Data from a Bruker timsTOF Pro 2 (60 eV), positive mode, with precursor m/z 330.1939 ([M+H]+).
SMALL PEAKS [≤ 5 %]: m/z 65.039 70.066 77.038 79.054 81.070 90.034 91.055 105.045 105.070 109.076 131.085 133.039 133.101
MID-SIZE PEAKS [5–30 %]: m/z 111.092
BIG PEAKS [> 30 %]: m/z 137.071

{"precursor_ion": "C17H24N5O2+", "formula": "C17H23N5O2", "rdbe": "9", "name": "1,3,5-trimethyl-N-(3-{[(propan-2-yl)carbamoyl]amino}phenyl)-1H-pyrazole-4-carboxamide", "smiles": "Cc1c(C(=O)Nc2cccc(NC(=O)NC(C)C)c2)c(C)nn1C"}
